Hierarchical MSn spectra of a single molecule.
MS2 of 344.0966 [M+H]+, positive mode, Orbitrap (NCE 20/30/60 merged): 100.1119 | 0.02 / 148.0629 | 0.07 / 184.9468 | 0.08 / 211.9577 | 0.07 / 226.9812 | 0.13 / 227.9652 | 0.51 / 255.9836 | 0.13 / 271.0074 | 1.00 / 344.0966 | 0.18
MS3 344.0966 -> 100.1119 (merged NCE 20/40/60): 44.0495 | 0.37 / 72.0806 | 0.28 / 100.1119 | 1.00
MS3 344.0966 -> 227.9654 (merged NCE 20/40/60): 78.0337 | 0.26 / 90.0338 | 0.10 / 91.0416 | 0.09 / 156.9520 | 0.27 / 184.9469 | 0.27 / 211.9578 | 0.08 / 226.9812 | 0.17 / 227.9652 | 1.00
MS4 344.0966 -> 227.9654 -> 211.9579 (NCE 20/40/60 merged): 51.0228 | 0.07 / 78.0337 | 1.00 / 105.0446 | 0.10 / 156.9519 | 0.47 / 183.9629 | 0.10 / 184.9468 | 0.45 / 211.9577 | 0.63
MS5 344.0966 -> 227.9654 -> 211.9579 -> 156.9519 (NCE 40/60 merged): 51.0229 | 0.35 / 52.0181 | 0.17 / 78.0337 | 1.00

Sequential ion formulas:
C14H23BrN3O2+ -(C8H9BrN2O2)-> C6H14N+
C14H23BrN3O2+ -(C6H16N2)-> C8H7BrNO2+
Q: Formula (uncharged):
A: C14H22BrN3O2
Q: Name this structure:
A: bromopride
Q: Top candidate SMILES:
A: CCN(CC)CCNC(=O)c1cc(Br)c(N)cc1OC
